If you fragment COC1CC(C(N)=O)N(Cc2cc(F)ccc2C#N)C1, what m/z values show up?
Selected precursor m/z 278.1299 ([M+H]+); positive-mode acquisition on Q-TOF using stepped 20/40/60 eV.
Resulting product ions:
big peaks	134.041 201.083 233.109
mid-size peaks	107.030 184.057 185.064 200.075
small peaks	157.046 199.067 278.131
